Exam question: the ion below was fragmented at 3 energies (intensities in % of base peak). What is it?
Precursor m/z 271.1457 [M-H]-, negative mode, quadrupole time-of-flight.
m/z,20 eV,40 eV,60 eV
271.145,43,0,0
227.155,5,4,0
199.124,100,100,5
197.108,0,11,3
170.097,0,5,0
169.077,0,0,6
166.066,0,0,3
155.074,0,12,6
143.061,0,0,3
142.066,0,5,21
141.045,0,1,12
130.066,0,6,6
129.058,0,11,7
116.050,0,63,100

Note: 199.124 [C13H15N2-] is the top peak at low CE, replaced by 116.050 [C8H6N-] once the energy is high.
Q: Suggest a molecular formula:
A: C16H20N2O2
Q: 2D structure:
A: O=C(O)CCN1CCCCC1c1cc2ccccc2[nH]1
